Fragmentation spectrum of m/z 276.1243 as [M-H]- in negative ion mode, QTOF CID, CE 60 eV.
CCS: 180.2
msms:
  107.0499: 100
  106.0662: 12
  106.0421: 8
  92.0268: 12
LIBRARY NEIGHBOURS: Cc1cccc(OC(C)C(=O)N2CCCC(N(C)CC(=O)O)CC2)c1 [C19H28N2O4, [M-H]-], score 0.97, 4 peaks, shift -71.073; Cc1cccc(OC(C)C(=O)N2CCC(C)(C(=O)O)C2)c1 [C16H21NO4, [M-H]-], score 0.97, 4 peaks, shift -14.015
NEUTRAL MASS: 277.1314
FORMULA: C15H19NO4
FRAGMENTS: 107.0499 C7H7O-, 106.0662 C7H8N-, 106.0421 C7H6O-, 92.0268 C6H4O-
GROUPS: carboxylic acid; amide; benzene ring; pyrrolidine
SMILES: Cc1cccc(OC(C)C(=O)N2CCC(C(=O)O)C2)c1
NAME: 1-[2-(3-methylphenoxy)propanoyl]pyrrolidine-3-carboxylic acid
